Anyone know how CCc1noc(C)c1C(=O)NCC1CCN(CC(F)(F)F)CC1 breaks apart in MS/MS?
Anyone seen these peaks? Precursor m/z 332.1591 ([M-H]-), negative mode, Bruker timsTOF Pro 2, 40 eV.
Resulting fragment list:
ProductMz;RA;ion
81.022;2;C4H3NO-
82.030;65;C4H4NO-
83.050;11;C5H7O-
92.051;18;
94.040;2;
95.038;4;C5H5NO-
110.061;100;C6H8NO-
137.036;2;C6H5N2O2-
304.128;4;C13H17F3N3O2-
